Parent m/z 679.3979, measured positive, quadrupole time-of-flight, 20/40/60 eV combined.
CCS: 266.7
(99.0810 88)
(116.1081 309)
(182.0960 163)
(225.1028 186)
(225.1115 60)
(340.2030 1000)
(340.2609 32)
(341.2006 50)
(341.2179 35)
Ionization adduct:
[2M+H]+
Monoisotopic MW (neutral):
339.1947
Predicted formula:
C20H25N3O2
What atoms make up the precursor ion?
C40H51N6O4+
Formula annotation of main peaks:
340.2030 C20H26N3O2+, 225.1028 C14H13N2O+, 182.0960 C13H12N+, 116.1081 C6H14NO+, 99.0810 C6H11O+
Which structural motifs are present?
urea, benzene ring, pyridine
Structure, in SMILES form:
CC(NC(=O)NC(C)C1CCCO1)c1ccc(-c2cccnc2)cc1
